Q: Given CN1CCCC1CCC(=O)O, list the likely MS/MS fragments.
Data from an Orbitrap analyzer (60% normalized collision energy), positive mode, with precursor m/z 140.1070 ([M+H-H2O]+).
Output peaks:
strong (>30%): 110.0968 [C7H12N+] 97.0888 [C6H11N+] 97.0079 96.0810 [C6H10N+] 84.0809 [C5H10N+] 82.0652 [C5H8N+] 69.0574 [C4H7N+] 68.0495 [C4H6N+] 44.0495 [C2H6N+] 42.0339 [C2H4N+]
medium (5-30%): 70.0652 [C4H8N+] 56.0495 [C3H6N+] 41.0387 [C3H5+]
